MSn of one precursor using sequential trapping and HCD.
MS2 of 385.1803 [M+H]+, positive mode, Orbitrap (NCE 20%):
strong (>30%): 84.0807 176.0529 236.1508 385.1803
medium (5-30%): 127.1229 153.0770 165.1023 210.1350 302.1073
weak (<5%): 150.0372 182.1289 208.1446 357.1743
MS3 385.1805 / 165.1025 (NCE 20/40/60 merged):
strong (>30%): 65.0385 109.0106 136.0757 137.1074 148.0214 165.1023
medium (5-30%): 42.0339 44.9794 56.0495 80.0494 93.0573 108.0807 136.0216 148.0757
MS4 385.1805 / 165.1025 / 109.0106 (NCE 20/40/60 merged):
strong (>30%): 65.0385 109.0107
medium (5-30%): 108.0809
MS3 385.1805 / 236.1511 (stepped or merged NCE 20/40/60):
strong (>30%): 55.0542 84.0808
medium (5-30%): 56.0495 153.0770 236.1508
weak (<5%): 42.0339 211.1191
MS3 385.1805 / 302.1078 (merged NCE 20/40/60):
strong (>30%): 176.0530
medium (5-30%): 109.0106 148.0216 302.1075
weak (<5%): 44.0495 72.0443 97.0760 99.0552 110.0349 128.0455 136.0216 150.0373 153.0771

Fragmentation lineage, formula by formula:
C19H25N6OS+, minus C8H7NS gives C11H18N5O+
C19H25N6OS+, minus C5H9N gives C14H16N5OS+
{"formula": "C19H24N6OS", "smiles": "Cc1c(C(=O)NC(C)Cc2nc3ccccc3s2)nnn1C1CCNCC1"}
